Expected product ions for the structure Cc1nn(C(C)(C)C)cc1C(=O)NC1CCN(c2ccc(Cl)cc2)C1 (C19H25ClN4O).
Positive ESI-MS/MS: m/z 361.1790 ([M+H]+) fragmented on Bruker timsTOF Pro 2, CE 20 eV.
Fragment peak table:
109.0405;217 "C5H5N2O+"
165.1032;999
305.1172;73 "C15H18ClN4O+"
361.1800;906 "C19H26ClN4O+"
CCS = 197.1
